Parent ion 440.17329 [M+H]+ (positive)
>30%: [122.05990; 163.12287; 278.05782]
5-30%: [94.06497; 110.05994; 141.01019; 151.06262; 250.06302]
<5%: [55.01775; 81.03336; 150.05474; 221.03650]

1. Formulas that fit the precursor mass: C19H31F2NO4S2 (-0.6 ppm), C24H26ClN3O3 (-0.6 ppm), C12H31FN5O7PS (-1.3 ppm), C20H27F2N5S2 (-3.6 ppm), C16H31FN5O2PS2 (+4.4 ppm); 90 CHNOPSFCl formulas within 5 ppm
2. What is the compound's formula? C24H26ClN3O3
3. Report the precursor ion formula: C24H27ClN3O3+
4. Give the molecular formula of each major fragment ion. 278.05782 C14H13ClNO3+; 163.12287 C10H15N2+; 122.05990 C7H8NO+
5. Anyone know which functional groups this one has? amide; tertiary amine; aniline nitrogen; benzene ring; piperazine; furan; aryl chloride
6. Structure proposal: O=C(COc1ccc(Cl)cc1)NCC(c1ccco1)N1CCN(c2ccccc2)CC1
7. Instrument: Orbitrap ID-X
8. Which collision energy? NCE 30
